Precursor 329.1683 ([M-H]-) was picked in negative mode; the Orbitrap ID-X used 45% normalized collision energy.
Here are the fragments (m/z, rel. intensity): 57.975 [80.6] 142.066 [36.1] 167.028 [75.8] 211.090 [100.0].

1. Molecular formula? C19H26N2OS
2. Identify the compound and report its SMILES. C(CCC)Cc1c(C)[nH]c(SCc2cc(C)ccc2C)nc1=O
